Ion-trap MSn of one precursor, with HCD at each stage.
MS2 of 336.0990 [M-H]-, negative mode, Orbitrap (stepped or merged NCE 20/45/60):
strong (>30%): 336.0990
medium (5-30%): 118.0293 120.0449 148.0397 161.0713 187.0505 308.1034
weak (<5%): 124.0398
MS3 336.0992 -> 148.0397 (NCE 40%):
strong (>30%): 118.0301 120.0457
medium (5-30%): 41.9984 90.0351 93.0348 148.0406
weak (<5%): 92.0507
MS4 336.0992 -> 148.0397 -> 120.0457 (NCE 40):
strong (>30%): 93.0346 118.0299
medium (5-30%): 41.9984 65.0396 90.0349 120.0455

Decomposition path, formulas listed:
C18H14N3O4- -(C10H8N2O2)-> C8H6NO2- -(CO)-> C7H6NO-
Formula	C18H15N3O4
Smiles	O=C1CCc2cc(NC(=O)c3ccc4c(c3)OCC(=O)N4)ccc2N1
